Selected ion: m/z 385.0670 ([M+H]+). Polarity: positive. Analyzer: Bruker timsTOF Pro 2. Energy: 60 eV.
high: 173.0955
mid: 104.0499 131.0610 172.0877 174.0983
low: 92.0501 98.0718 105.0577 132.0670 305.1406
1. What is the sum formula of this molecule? C18H17BrN4O
2. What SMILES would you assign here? Cc1ccc(NC(=O)c2ccc(-n3nc(C)nc3C)cc2)c(Br)c1
